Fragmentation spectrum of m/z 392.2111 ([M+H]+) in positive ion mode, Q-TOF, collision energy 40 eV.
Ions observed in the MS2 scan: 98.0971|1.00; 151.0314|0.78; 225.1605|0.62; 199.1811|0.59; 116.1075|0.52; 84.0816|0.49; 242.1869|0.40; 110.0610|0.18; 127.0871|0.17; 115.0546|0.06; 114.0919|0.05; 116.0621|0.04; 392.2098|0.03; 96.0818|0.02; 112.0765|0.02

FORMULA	C21H30ClN3O2
SMILES	O=C(NC1CCc2c(Cl)cccc21)N1CCC(OCCN2CCCC2)CC1
